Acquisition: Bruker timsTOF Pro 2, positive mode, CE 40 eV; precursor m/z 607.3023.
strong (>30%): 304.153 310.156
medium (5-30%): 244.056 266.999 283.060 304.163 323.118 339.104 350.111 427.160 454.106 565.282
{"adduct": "[2M+H]+", "formula": "C17H21NO4", "groups": "carboxylic acid; amide; benzene ring; piperidine", "smiles": "c1c(C(=O)O)cccc1C(=O)N1CCC(C2CCCO2)CC1"}
